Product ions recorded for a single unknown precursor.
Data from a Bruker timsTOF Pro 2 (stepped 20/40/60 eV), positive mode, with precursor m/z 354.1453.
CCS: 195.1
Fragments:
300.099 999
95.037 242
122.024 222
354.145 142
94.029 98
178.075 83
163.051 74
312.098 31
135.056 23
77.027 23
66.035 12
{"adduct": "[M+H]+", "formula": "C19H19N3O4", "smiles": "c1(-c2nc(-c3ccc(OC)c(OC)c3)no2)ccnc(OC2CCC2)c1"}
